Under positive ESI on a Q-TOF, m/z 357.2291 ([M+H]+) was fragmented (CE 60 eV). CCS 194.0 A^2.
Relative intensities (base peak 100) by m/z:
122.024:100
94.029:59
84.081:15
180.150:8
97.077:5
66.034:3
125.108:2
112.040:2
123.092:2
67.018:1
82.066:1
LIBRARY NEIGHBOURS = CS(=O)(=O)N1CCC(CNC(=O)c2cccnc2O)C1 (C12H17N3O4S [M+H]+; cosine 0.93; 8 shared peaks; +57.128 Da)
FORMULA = C20H28N4O2
DIAGNOSTIC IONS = 84.081 = tetrahydropyridinium (piperidine type)
SMILES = CCn1cc(C2CCN(C(=O)c3cccnc3OCC(C)C)CC2)cn1
